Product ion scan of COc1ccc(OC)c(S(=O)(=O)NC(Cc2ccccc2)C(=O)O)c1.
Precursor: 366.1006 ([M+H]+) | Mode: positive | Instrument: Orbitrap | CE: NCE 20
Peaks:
109.0649	115	C7H9O+
119.0730	709	C8H9N+
120.0809	999	C8H10N+
134.0601	113	C8H8NO+
137.0599	244	C8H9O2+
138.0676	67	C8H10O2+
153.0549	27
185.0269	289	C8H9O3S+
201.0219	92	C8H9O4S+
217.0607	50
219.0325	282
256.1332	100
320.0953	895	C16H18NO4S+
